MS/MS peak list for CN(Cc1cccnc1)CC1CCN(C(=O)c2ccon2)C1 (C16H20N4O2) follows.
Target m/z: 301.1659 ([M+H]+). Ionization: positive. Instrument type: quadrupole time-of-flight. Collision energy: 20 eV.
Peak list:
m/z 92.050 (50) C6H6N+, 94.066 (574) C6H8N+, 135.093 (70) C8H11N2+, 173.108 (51) C11H13N2+, 177.067 (38) C9H9N2O2+, 208.109 (270) C10H14N3O2+, 232.145 (66) C13H18N3O+, 301.166 (999) C16H21N4O2+.
CCS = 162.1
